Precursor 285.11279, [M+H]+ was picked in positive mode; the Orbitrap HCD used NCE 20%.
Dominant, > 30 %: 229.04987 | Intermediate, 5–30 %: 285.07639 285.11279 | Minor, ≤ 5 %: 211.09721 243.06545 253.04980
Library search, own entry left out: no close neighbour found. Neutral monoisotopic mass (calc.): 284.1049. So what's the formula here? C17H16O4. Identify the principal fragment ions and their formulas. 229.04987 C13H9O4+. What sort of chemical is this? Phenylpropanoids and polyketides > Coumarins and derivatives > Furanocoumarins. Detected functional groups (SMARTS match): methoxy, benzene ring, furan, prenyl. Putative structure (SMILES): COc1c2ccoc2c(CC=C(C)C)c2oc(=O)ccc12. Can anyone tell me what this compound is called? Swietenocoumarin B. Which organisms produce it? Dorstenia gigas, Chloroxylon faho.
